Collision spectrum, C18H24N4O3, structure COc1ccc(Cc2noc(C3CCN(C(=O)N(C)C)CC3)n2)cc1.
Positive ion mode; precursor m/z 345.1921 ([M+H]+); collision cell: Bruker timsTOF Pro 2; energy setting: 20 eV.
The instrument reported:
tall | 189.0669 [C10H9N2O2+] 112.0761 [C6H10NO+] 345.1925 [C18H25N4O3+] 300.1348 [C16H18N3O3+] 121.0653 [C8H9O+]
medium | 72.0446 [C3H6NO+]
short | 163.0871 [C9H11N2O+] 84.0810 [C5H10N+] 272.1395 [C15H18N3O2+] 137.0717 [C7H9N2O+]
Ion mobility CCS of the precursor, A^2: 177.4
